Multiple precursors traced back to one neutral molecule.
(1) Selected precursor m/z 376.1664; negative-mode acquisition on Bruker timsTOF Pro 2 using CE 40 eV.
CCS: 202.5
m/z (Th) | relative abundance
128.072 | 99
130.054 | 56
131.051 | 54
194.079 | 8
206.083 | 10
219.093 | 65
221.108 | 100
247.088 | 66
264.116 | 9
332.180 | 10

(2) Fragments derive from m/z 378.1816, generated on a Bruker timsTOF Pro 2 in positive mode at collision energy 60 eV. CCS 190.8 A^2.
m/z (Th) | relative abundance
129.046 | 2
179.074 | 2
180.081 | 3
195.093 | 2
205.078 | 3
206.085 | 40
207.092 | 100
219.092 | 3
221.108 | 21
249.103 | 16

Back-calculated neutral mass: 377.1737 from 376.1664 as [M-H]-; 377.1743 from 378.1816 as [M+H]+.
formula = C22H23N3O3
fragments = from the [M-H]- precursor, 247.088 C16H11N2O-; 221.108 C15H13N2-; 219.093 C15H11N2-; 130.054 C8H6N2-; 128.072 C6H10NO2-
smiles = O=C(O)C1CCCN(C(=O)CCc2nc3ccccc3n2-c2ccccc2)C1
